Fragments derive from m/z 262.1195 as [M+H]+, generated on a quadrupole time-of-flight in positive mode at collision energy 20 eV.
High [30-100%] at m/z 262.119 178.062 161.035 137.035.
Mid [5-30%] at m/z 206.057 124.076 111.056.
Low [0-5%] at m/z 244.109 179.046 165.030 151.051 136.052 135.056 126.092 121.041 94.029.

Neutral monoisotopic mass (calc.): 261.1113. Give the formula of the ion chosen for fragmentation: C13H16N3O3+. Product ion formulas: 206.057 C9H8N3O3+, 178.062 C8H8N3O2+, 137.035 C6H5N2O2+, 124.076 C7H10NO+, 111.056 C5H7N2O+. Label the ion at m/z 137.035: C6H5N2O2+. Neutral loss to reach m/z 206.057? C4H8. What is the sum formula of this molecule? C13H15N3O3. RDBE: 8. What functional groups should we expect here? amide; phenol; pyridine. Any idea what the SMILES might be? CCC(C)c1cc(C(=O)Nc2ncccc2O)on1.
